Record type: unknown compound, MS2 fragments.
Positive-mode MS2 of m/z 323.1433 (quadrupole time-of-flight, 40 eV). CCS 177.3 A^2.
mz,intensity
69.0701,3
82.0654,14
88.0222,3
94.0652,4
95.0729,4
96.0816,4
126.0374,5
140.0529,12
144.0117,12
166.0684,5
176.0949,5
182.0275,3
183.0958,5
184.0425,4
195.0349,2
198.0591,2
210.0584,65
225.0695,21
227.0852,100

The [M+H]+ assignment implies a neutral mass of 323.1433 - 1.0073 = 322.1360 Da.
formula_candidates=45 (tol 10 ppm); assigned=C16H22N2O3S; error=+2.8 ppm; rdbe=7
Subformula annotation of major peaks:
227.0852 C10H15N2O2S+, loss of C6H8O
225.0695 C10H13N2O2S+, loss of C6H10O
210.0584 C10H12NO2S+, loss of C6H11NO
183.0958 C9H15N2S+, loss of C7H8O3
166.0684 C9H12NS+, loss of C7H11NO3
144.0117 C5H6NO2S+, loss of C11H17NO
140.0529 C7H10NS+, loss of C9H13NO3
126.0374 C6H8NS+, loss of C10H15NO3
82.0654 C5H8N+, loss of C11H15NO3S
Cleaved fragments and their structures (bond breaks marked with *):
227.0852 *N1CCC(c2nc(C)c(C(=O)O)s2)CC1
225.0695 *N1CCC(c2nc(C)c(C(=O)O)s2)CC1
210.0584 *CCC(CC*)c1nc(C)c(C(=O)O)s1
183.0958 *c1sc(C2CCN(*)CC2)nc1C
Assigned: 2-[1-(2-cyclobutylacetyl)piperidin-4-yl]-4-methyl-1,3-thiazole-5-carboxylic acid / C16H22N2O3S / N1(C(=O)CC2CCC2)CCC(c2nc(C)c(C(=O)O)s2)CC1
